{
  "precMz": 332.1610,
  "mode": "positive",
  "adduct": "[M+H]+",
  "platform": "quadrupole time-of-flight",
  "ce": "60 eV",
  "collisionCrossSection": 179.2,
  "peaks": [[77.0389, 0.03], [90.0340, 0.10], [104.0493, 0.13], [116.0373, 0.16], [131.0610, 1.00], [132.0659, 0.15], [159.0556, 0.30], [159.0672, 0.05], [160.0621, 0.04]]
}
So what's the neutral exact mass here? 331.1532. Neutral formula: C17H21N3O4. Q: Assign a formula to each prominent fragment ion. 159.0556 C9H7N2O+; 131.0610 C8H7N2+; 116.0373 C7H4N2+. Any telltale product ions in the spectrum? 77.0389 = phenyl. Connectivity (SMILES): Cn1cnc2cc(C(=O)N(CCC(=O)O)CC3CCCO3)ccc21.
